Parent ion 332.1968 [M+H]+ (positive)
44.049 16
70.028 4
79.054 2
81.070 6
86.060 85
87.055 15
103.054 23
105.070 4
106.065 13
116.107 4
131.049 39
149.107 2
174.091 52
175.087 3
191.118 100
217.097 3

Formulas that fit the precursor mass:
C18H25N3O3 (-0.2 ppm), C9H27FN7O3P (-0.5 ppm), C10H27ClFN7O2 (-1.1 ppm); 13 CHNOPSFCl formulas within 5 ppm
Assigned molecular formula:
C18H25N3O3
Peak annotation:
191.118 C11H15N2O+; 174.091 C11H12NO+; 86.060 C4H8NO+
How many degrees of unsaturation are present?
8
Proposed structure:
O=C1CC(c2ccccc2)N(C(=O)NC2CCC(O)CC2)CCN1
Instrument:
Orbitrap ID-X
Collision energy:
NCE 20/30/60 merged
